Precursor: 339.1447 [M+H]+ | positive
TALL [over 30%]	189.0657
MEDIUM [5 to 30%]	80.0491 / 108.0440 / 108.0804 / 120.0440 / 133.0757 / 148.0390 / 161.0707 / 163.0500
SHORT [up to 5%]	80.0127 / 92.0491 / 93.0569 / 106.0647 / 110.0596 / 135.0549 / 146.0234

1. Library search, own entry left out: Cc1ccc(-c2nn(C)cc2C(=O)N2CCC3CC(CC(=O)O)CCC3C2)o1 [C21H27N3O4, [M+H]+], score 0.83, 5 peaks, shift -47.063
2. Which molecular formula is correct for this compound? C18H18N4O3
3. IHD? 12
4. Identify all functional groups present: urea, benzene ring, furan
5. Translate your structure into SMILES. c1(-c2ccc(=O)n(CCNC(=O)Nc3cccc(C)c3)n2)ccco1
6. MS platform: Orbitrap ID-X
7. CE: NCE 60%
